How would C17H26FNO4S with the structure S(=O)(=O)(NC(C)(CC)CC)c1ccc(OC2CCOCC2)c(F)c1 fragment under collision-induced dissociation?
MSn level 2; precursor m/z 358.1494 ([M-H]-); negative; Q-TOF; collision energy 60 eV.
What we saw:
| n | Mass | RA | Annotation |
| ----- | ----- | ----- | ----- |
| 1 | 110.0145 | 0.44 |  |
| 2 | 110.0182 | 0.79 | C6H3FO- |
| 3 | 111.0244 | 0.51 |  |
| 4 | 125.0303 | 0.14 |  |
| 5 | 126.0124 | 1.00 |  |
| 6 | 173.9796 | 0.55 |  |
Collision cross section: 189.6
